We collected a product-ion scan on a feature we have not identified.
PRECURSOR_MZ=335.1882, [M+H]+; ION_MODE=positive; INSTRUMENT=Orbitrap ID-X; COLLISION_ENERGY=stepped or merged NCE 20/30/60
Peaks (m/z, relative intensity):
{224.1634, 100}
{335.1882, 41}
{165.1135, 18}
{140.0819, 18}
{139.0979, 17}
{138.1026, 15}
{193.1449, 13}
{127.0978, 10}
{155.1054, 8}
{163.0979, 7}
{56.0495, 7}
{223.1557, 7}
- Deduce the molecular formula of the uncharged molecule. C17H23FN4O2
- What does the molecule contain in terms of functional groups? methoxy; aniline nitrogen; benzene ring; piperidine; aryl fluoride
- Structure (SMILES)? COC1CCN(c2nnc(C(C)Oc3ccccc3F)n2C)CC1
